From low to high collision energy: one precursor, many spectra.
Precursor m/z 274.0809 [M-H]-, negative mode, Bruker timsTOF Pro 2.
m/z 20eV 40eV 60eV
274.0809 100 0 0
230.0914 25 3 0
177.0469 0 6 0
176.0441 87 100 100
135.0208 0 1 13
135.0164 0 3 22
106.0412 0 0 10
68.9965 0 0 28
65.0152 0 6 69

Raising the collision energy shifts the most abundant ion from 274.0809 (C11H11F3N3O2-) to 176.0441 (C6H5F3N3-).
- Peak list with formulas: 230.0914 C10H11F3N3-; 176.0441 C6H5F3N3-; 106.0412 C5H4N3-; 68.9965 CF3-
- Formula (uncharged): C11H12F3N3O2
- Elucidated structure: C(F)(F)(F)c1cc(NCC2(C(=O)O)CC2)nc(C)n1
